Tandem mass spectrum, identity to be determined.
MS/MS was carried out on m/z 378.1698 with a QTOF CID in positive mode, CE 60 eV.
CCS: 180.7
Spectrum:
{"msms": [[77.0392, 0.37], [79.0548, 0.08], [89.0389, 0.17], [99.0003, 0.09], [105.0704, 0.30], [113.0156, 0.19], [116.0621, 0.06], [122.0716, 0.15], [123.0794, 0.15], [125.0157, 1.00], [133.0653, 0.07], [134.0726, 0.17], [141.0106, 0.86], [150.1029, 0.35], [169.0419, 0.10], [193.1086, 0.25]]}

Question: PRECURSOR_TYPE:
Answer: [M+H]+
Question: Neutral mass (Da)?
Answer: 377.1619
Question: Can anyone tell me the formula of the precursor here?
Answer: C18H25ClN5O2+
Question: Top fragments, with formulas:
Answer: 193.1086 C9H13N4O+, 150.1029 C8H12N3+, 141.0106 C7H6ClO+, 125.0157 C7H6Cl+, 113.0156 C6H6Cl+, 105.0704 C8H9+, 89.0389 C7H5+, 77.0392 C6H5+
Question: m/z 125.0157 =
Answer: C7H6Cl+
Question: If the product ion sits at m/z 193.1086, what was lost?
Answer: C9H12ClNO
Question: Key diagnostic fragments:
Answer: 125.0157 = chlorobenzyl, 77.0392 = phenyl
Question: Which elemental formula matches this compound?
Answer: C18H24ClN5O2
Question: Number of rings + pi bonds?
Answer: 9
Question: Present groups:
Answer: urea, benzene ring, piperidine, aryl chloride
Question: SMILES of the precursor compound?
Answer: CCOc1cc(Cl)ccc1CNC(=O)N1CCC(c2nncn2C)CC1
Question: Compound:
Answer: N-[(4-chloro-2-ethoxyphenyl)methyl]-4-(4-methyl-4H-1,2,4-triazol-3-yl)piperidine-1-carboxamide
